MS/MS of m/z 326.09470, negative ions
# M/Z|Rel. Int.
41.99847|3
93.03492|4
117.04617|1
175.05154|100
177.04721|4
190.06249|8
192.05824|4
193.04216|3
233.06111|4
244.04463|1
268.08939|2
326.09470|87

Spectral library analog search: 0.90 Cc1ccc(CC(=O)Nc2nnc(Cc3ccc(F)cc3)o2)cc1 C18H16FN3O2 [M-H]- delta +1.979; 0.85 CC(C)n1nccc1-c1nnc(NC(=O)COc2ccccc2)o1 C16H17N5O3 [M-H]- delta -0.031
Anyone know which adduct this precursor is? [M-H]-
What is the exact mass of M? 327.1019
Possible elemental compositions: C17H14FN3O3 (+0.2 ppm), C10H22N3O5PS (+0.6 ppm), C14H21ClF3NS (-4.8 ppm); 32 CHNOPSFCl formulas within 5 ppm
Determine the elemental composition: C17H14FN3O3
What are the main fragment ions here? 192.05824 C9H7FN3O-; 190.06249 C9H8N3O2-; 177.04721 C9H6FN2O-; 93.03492 C6H5O-; 41.99847 CNO-
Is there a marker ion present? 41.99847 = cyanate
Candidate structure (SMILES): O=C(COc1ccccc1)Nc1nnc(Cc2ccc(F)cc2)o1
Which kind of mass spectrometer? Orbitrap ID-X
CE: NCE 20
